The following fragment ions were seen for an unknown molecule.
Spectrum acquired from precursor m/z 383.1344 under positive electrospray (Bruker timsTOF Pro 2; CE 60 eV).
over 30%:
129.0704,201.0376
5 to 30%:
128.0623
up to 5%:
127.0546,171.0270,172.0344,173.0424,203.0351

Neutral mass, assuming [M+H]+: 383.1344 - 1.0073 = 382.1271 Da.
Of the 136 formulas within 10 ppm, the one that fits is C20H19FN4OS (+2.0 ppm, RDBE 13).
Main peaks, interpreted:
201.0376 C12H9OS+, loss of C8H11FN4
173.0424 C11H9S+, loss of C9H11FN4O
128.0623 C5H7FN3+, loss of C15H13NOS
Cleaved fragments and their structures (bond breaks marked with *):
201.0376 *C(=O)c1cc(C)c(-c2ccccc2)s1
173.0424 *c1cc(C)c(-c2ccccc2)s1
Annotation: c1ccccc1-c1sc(C(=O)N2CCN(c3ncc(F)cn3)CC2)cc1C, C20H19FN4OS
